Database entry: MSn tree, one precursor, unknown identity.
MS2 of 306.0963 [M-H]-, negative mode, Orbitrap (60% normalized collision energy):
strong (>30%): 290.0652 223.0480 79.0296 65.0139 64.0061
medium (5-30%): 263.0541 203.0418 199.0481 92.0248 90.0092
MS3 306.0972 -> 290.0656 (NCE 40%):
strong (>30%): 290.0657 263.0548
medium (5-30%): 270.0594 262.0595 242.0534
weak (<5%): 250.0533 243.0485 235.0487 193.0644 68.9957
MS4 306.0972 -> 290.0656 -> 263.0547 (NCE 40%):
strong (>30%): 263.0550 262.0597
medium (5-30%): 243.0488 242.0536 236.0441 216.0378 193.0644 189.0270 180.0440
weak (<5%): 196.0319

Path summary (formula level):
C14H11F3N5- -(CH4)-> C13H7F3N5- -(CHN)-> C12H6F3N4-
Question: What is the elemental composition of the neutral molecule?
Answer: C14H12F3N5
Question: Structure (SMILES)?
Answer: Cn1ncc2c(Nc3cccc(CC(F)(F)F)c3)ncnc21
